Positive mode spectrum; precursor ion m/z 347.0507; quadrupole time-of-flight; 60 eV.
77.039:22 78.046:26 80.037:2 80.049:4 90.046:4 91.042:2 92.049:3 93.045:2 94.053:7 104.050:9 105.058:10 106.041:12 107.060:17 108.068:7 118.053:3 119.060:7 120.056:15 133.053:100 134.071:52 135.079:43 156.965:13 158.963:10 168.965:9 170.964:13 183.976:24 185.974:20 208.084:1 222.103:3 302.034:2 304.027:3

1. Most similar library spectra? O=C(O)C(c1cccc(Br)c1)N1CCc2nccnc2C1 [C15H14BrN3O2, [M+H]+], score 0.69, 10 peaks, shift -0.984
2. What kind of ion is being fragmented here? [M+H]+
3. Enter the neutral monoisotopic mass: 346.0429
4. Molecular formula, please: C15H15BrN4O
5. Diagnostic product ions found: 77.039 = phenyl
6. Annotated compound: 2-(4-bromophenyl)-2-{5H,6H,7H,8H-pyrido[3,4-d]pyrimidin-7-yl}acetamide
7. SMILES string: NC(=O)C(c1ccc(Br)cc1)N1CCc2cncnc2C1
